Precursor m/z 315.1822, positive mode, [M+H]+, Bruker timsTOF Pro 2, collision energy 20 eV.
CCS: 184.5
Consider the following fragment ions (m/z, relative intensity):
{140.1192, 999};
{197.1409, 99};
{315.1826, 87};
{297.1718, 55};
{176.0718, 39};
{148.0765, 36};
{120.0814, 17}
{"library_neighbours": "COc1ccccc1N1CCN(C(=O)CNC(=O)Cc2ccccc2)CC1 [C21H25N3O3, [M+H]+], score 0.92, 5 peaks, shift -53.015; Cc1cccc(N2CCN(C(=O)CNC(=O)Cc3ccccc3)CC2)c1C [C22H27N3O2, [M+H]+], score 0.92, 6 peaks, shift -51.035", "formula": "C17H22N4O2", "fragments": "297.1718 C17H21N4O+, 197.1409 C9H17N4O+, 140.1192 C7H14N3+", "neutral_losses": "H2O (water) to 297.1718", "smiles": "CC(C)(C)c1cc(NC(=O)CNC(=O)Cc2ccccc2)[nH]n1"}
